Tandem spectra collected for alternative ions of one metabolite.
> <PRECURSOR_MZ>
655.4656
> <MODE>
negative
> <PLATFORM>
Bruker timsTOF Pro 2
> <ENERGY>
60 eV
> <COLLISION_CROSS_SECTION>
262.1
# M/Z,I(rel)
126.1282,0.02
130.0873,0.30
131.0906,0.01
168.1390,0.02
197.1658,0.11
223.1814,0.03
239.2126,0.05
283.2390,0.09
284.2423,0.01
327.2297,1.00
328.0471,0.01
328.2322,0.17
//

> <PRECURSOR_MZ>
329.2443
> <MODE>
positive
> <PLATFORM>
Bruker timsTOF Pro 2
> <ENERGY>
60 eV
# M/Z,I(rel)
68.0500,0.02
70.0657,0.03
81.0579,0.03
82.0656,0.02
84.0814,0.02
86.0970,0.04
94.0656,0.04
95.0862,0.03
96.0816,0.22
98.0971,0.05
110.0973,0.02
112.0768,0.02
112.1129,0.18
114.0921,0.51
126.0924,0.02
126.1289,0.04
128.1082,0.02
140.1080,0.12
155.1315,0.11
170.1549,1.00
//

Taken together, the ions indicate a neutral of 328.2364 from 655.4656 as [2M-H]-, 328.2370 from 329.2443 as [M+H]+.
Formula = C17H32N2O4
Fragments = from the [2M-H]- precursor, 327.2297 C17H31N2O4-; 283.2390 C16H31N2O2-; 239.2126 C14H27N2O-; 197.1658 C11H21N2O-; 130.0873 C6H12NO2-
Smiles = CC(C)CC(NC(=O)C(C(C)C)N1CC(C)OC(C)C1)C(=O)O
